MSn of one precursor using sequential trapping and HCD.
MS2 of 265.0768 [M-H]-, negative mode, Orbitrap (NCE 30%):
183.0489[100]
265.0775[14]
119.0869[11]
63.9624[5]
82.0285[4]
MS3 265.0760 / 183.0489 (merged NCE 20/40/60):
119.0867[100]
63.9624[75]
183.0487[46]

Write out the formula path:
C11H13N4O2S-, minus C2H2N4 gives C9H11O2S-
Which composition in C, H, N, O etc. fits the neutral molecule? C11H14N4O2S. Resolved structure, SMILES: S(=O)(=O)(Nc1ncn[nH]1)c1c(C)cc(C)cc1C.
